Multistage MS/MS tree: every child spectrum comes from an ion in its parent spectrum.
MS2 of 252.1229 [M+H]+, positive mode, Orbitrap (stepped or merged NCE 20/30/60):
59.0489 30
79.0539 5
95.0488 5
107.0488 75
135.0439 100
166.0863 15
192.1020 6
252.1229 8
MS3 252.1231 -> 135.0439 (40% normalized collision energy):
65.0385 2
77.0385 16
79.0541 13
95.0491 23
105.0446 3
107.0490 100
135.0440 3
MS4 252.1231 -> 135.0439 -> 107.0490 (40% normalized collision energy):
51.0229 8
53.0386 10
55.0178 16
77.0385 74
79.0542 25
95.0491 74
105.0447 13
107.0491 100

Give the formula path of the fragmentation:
C13H18NO4+ -(C5H11NO2)-> C8H7O2+ -(CO)-> C7H7O+
Q: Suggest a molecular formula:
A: C13H17NO4
Q: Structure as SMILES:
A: COC(C)C(=O)N(C)Cc1ccc(C(=O)O)cc1
